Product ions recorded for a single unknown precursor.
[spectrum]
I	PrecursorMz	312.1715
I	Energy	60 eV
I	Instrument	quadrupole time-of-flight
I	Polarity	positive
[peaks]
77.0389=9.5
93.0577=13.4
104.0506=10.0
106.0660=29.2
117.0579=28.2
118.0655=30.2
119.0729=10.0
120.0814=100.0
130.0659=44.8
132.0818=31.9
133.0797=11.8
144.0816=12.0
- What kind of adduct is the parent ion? [M+H]+
- Theoretical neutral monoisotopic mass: 311.1634
- Proposed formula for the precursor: C18H22N3O2+
- Which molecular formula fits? C18H21N3O2
- Report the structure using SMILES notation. O=C(c1noc2c1CCCC2)N1CCCC(c2ccncc2)C1
- What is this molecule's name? 3-[3-(pyridin-4-yl)piperidine-1-carbonyl]-4,5,6,7-tetrahydro-1,2-benzoxazole
